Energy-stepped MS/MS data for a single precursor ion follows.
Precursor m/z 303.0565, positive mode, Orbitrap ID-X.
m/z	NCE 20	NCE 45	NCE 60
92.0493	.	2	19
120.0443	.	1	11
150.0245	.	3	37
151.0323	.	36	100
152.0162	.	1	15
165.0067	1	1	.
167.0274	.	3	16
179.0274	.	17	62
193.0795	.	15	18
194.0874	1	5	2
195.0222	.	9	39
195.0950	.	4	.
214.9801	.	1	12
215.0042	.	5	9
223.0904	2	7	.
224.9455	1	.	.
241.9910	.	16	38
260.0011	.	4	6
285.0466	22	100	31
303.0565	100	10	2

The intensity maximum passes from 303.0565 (C11H16N2O4PS+) at low energy to 151.0323 (C7H7N2S+) at high energy.
{"adduct": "[M+H]+", "fragments": "285.0466 C11H14N2O3PS+, 241.9910 C8H7N2O3PS+, 193.0795 C10H13N2S+, 179.0274 C8H7N2OS+, 167.0274 C7H7N2OS+, 151.0323 C7H7N2S+, 150.0245 C7H6N2S+", "formula": "C11H15N2O4PS", "smiles": "CC(C)Cc1sc(N)nc1-c1ccc(P(=O)(O)O)o1"}
